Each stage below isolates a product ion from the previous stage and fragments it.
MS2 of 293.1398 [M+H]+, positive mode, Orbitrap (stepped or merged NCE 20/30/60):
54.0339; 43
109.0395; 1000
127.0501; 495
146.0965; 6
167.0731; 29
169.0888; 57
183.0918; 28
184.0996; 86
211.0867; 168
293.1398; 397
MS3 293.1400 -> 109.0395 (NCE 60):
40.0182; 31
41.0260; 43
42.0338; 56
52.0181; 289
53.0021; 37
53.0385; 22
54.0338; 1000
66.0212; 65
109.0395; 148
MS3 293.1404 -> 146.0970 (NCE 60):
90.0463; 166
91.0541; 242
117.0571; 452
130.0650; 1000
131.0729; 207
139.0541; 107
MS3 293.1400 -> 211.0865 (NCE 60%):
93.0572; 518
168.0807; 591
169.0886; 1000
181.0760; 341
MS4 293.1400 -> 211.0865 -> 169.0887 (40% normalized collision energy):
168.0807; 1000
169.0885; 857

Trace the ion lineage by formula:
C17H17N4O+ -(C12H12N2)-> C5H5N2O+
C17H17N4O+ -(C4H6N2)-> C13H11N2O+ -(CNO)-> C12H11N+
1. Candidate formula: C17H16N4O
2. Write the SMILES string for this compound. Cn1ccc(C(=O)Nc2ccc(Cc3ccncc3)cc2)n1
